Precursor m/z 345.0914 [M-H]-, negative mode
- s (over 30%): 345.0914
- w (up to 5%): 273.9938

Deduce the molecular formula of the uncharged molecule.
C17H18N2O4S
Double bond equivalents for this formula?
10
Instrument:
Orbitrap ID-X
Energy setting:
NCE 20
